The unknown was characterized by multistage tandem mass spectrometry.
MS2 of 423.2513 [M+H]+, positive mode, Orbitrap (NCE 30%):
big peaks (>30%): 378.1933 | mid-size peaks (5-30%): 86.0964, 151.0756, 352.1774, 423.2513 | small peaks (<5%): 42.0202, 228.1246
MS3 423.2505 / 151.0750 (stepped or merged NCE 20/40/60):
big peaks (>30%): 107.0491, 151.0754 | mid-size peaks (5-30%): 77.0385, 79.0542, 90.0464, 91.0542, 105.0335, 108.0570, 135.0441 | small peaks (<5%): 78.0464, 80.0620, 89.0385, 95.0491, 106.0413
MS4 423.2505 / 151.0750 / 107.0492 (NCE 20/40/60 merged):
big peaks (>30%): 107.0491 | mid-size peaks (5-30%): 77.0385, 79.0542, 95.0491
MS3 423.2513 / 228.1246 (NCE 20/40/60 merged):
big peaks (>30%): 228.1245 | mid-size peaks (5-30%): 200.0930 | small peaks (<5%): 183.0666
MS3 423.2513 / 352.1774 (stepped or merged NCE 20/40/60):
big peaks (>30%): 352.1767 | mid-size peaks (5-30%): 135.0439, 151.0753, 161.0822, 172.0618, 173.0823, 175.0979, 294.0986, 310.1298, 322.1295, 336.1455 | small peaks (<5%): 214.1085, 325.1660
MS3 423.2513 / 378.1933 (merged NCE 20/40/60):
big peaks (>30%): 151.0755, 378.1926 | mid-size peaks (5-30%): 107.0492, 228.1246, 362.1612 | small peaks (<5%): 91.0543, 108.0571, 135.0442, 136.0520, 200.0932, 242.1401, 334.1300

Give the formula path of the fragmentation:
C23H31N6O2+, minus C14H20N6 gives C9H11O2+, minus C2H4O gives C7H7O+
C23H31N6O2+, minus C11H17NO2 gives C12H14N5+
C23H31N6O2+, minus C4H9N gives C19H22N5O2+
C23H31N6O2+, minus C2H7N gives C21H24N5O2+
formula	C23H30N6O2
smiles	n1c(Cc2ccc(OC)c(OC)c2)nc2c3c(C)c(C)n(CCCN(C)C)c3ncn12
